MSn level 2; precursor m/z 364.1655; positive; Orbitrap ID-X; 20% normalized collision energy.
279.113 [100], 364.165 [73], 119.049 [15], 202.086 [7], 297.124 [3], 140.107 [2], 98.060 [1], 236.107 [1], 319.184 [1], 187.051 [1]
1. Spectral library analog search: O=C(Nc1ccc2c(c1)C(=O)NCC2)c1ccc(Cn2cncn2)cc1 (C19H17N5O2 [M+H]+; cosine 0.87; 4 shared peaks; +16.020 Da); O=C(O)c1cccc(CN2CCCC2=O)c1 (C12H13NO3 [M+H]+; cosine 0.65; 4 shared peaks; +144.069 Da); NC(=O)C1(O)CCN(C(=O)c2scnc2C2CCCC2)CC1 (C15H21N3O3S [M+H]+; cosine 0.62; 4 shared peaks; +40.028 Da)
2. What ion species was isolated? [M+H]+
3. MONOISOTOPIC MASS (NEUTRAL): 363.1583
4. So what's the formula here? C21H21N3O3
5. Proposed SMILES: C1CC(=O)N(Cc2ccc(C(=O)Nc3ccc4c(c3)C(=O)NCC4)cc2)C1
